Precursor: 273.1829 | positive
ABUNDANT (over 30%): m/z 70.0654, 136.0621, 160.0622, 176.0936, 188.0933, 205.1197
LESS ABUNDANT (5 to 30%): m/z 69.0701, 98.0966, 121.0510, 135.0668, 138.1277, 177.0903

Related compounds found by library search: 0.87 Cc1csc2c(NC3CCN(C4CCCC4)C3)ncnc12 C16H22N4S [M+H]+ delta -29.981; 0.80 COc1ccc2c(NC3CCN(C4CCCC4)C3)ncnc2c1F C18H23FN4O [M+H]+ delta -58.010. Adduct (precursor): [M+H]+. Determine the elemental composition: C14H20N6. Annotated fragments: 205.1197 C9H13N6+; 188.0933 C9H10N5+; 177.0903 C7H9N6+; 176.0936 C8H10N5+; 160.0622 C7H6N5+; 136.0621 C5H6N5+; 121.0510 C5H5N4+; 70.0654 C4H8N+. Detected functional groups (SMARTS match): tertiary amine, pyrrolidine. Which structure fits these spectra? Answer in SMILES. c1cn2cnnc2c(NC2CCN(C3CCCC3)C2)n1. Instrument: Bruker timsTOF Pro 2. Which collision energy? 40 eV. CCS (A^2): 161.2.
